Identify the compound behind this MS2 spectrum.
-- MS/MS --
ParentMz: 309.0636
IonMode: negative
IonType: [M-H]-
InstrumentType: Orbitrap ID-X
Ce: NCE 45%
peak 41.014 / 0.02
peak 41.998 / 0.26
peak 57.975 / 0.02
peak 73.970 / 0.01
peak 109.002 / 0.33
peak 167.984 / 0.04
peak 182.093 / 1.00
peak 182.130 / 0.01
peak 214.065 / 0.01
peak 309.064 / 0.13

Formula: C10H13F3N4O2S
Smiles: O=C(Nc1nnc(C(F)(F)F)s1)N1CCC(CO)CC1
